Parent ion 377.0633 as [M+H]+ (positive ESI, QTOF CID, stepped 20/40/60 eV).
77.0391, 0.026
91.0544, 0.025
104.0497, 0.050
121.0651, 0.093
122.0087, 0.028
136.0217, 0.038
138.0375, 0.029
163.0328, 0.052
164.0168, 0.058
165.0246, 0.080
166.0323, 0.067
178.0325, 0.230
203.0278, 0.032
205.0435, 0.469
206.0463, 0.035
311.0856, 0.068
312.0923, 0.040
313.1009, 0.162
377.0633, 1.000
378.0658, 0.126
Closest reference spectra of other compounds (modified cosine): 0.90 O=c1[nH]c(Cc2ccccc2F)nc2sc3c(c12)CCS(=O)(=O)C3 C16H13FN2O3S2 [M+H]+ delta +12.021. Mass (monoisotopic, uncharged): 376.0551. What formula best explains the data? C17H16N2O4S2. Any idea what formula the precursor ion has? C17H17N2O4S2+. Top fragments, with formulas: 313.1009 C17H17N2O2S+, 311.0856 C17H15N2O2S+, 205.0435 C10H9N2OS+, 163.0328 C8H7N2S+, 121.0651 C8H9O+. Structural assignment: COc1cccc(Cc2nc3sc4c(c3c(=O)[nH]2)CCS(=O)(=O)C4)c1.
